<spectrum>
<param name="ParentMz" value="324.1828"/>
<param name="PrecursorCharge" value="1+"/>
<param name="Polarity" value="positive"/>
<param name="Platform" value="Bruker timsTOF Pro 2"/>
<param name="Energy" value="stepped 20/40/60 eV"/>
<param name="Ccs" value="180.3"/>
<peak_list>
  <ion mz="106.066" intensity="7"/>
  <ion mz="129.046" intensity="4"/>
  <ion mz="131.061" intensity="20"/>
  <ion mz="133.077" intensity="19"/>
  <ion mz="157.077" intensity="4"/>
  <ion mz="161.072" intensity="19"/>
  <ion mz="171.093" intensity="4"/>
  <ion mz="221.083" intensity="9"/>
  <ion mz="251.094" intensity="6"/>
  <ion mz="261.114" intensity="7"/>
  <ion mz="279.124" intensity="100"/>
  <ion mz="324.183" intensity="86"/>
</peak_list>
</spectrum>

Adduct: [M+H]+
Neutral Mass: 323.1746
Precursor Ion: C18H22N5O+
Fragments: 279.124 C16H15N4O+, 261.114 C16H13N4+, 251.094 C14H11N4O+, 221.083 C13H9N4+, 161.072 C9H9N2O+, 133.077 C8H9N2+, 131.061 C8H7N2+, 106.066 C7H8N+
Neutral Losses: C2H7N (dimethylamine or ethylamine) to 279.124
Formula: C18H21N5O
Rdbe: 11
Groups: amide; aniline nitrogen; nitrile; benzene ring; piperidine; pyrazole
Smiles: CN(C)C(=O)c1c[nH]nc1C1CCCN(c2ccc(C#N)cc2)C1
